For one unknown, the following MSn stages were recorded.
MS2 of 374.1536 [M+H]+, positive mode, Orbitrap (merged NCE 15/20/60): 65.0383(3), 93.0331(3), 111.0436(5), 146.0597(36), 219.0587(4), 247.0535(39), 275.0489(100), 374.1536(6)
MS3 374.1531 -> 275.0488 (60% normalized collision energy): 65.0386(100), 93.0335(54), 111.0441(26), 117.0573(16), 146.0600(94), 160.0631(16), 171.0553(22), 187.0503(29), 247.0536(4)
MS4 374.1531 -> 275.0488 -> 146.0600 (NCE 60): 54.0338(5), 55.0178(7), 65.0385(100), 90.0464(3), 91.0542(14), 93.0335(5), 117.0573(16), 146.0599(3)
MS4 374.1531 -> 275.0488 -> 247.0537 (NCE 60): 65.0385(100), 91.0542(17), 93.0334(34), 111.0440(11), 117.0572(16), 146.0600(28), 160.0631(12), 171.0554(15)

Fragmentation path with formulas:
C19H24N3O3S+ -(C6H13N)-> C13H11N2O3S+ -(CO)-> C12H11N2O2S+
{"formula": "C19H23N3O3S", "smiles": "COc1ccccc1-n1ccnc(SCC(=O)NC2CCCCC2)c1=O"}
